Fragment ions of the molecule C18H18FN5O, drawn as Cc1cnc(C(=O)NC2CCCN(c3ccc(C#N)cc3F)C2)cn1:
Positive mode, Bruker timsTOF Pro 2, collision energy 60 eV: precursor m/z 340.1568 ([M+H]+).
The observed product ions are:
High (>30%): 147.0358 / 149.0516 / 161.0514 | Mid (5-30%): 93.0452 / 95.0603 / 100.0188 / 102.0339 / 120.0249 / 127.0298 / 134.0404 / 135.0475 / 141.0579 / 143.0604 / 148.0349 / 155.0358 / 160.0434 / 173.0515 / 175.0669 / 187.0677 / 203.0981
